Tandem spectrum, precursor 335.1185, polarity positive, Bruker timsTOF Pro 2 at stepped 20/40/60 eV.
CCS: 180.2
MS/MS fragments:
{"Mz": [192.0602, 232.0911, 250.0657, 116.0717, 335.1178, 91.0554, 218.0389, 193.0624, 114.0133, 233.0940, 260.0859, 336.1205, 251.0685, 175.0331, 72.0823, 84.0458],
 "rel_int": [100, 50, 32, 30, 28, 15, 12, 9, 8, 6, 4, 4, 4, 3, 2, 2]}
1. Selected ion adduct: [M+H]+
2. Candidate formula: C15H18N4O3S
3. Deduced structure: N(C(=O)C(C)(C)NC(=O)OC)c1nnc(Cc2ccccc2)s1
